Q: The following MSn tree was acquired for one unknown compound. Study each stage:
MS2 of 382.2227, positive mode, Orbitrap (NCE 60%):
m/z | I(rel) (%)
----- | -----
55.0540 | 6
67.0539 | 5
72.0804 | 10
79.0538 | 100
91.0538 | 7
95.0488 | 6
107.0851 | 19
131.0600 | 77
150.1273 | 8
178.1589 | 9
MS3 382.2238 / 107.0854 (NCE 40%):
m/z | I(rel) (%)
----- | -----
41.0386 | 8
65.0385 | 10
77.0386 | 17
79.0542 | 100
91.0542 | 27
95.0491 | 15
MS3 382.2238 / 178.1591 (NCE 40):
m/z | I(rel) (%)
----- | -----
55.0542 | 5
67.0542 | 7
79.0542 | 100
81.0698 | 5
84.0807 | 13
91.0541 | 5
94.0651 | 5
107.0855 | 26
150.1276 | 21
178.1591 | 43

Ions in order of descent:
C21H28N5O2+, minus C13H17N5O2 gives C8H11+
C21H28N5O2+, minus C9H8N4O2 gives C12H20N+
Ion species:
[M+H]+
Write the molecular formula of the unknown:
C21H27N5O2
Give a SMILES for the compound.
CC1(C)CN(C(=O)Cc2ccc(-n3cnnn3)cc2)CC2(CC3CCC2C3)O1
